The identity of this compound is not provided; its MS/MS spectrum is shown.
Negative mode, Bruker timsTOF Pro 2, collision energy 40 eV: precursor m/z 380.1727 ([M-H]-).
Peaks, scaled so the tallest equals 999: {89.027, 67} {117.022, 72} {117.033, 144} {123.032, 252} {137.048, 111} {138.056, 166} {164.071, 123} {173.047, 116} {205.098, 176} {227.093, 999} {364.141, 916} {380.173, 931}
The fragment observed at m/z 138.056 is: C7H8NO2-. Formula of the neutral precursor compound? C20H23N5O3. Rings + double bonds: 12. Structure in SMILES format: COc1cc(NC2CCN(C(=O)c3ccc4[nH]nnc4c3)CC2)cc(OC)c1. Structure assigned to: 1-(1H-1,2,3-benzotriazole-5-carbonyl)-N-(3,5-dimethoxyphenyl)piperidin-4-amine.
